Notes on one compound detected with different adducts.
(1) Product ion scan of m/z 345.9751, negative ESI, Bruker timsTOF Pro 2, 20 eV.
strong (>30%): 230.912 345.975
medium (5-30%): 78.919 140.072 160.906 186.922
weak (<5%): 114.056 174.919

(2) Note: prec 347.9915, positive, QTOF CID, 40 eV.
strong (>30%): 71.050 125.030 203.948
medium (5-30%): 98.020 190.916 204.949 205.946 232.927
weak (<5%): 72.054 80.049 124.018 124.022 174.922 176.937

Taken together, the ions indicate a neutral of 346.9824 from 345.9751 as [M-H]-, 346.9842 from 347.9915 as [M+H]+.
{"formula": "C12H14BrNO4S", "fragments": "from the [M+H]+ precursor, 232.927 C7H6BrO2S+, 203.948 C6H7BrNS+, 125.030 C6H7NS+, 98.020 C5H6S+, 71.050 C4H7O+", "smiles": "C1COC(C(=O)NC(Cc2sccc2Br)C(=O)O)C1"}
